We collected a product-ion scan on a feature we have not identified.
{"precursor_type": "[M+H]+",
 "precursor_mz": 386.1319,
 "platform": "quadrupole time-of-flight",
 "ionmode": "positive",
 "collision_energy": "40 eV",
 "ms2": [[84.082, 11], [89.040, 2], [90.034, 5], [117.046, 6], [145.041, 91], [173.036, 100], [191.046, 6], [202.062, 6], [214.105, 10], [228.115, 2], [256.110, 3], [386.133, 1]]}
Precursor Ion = C20H18F2N3O3+
Fragments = 214.105 C11H14F2NO+; 84.082 C5H10N+
Formula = C20H17F2N3O3
Rdbe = 13
Smiles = O=C(c1n[nH]c2ccccc2c1=O)N1CCC(Oc2ccc(F)cc2F)CC1
Name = 3-[4-(2,4-difluorophenoxy)piperidine-1-carbonyl]-1,4-dihydrocinnolin-4-one
